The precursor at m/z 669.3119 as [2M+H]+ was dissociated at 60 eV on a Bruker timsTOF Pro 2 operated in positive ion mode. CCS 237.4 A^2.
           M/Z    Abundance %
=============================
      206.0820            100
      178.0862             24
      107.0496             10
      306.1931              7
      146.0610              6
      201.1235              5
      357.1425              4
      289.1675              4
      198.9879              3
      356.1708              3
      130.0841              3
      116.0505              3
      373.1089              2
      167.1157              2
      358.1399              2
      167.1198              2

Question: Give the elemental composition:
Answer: C17H22N2O5
Question: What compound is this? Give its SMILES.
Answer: C1CC(C(=O)O)CN(C(=O)CN(C)C(=O)Cc2ccc(O)cc2)C1
Question: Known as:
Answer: 1-{2-[2-(4-hydroxyphenyl)-N-methylacetamido]acetyl}piperidine-3-carboxylic acid
